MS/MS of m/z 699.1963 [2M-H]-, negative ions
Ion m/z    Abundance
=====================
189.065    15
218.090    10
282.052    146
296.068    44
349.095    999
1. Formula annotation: C13H17F3N4O2S
2. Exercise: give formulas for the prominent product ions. 349.095 C13H16F3N4O2S-
3. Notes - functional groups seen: nitrile; sulfonamide; imidazole; trifluoromethyl
4. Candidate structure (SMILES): c1(C(F)(F)F)cn2c(n1)CCC(CNS(=O)(=O)CCCC#N)C2
5. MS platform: Bruker timsTOF Pro 2
6. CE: stepped 20/40/60 eV
7. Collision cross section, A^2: 250.8
